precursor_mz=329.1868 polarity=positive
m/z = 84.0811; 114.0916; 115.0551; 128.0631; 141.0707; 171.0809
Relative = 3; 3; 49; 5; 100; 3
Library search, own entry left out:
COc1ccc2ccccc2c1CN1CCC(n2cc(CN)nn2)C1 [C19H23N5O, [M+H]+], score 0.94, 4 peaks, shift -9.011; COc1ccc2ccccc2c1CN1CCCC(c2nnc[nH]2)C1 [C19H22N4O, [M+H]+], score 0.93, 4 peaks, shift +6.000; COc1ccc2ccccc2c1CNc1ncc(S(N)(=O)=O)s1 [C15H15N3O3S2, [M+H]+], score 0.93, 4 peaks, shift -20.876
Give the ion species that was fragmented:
[M+H]+
What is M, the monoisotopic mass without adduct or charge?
328.1787
Candidate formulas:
C11H26ClFN6O2 (+1.7 ppm), C19H24N2O3 (+2.5 ppm), C17H21FN6 (-5.0 ppm), C14H22F2N6O (-8.5 ppm), C12H29N2O6P (+9.8 ppm); 39 CHNOPSFCl formulas within 10 ppm
Neutral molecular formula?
C19H24N2O3
Which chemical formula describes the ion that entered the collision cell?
C19H25N2O3+
Can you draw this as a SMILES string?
CCN1CCOC(C(=O)NCc2c(OC)ccc3ccccc23)C1
Instrument:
Bruker timsTOF Pro 2
CE:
60 eV
Collision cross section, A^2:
178.1
